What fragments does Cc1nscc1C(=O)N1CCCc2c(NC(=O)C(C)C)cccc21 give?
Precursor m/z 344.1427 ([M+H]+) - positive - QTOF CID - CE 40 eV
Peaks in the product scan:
- S (> 30 %): 126.0012 [C5H4NOS+], 149.1079 [C9H13N2+]
- M (5–30 %): 147.0558, 150.0918, 175.0869 [C10H11N2O+], 219.1497 [C13H19N2O+], 229.0433 [C12H9N2OS+], 257.0742 [C14H13N2OS+]
CCS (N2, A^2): 180.7
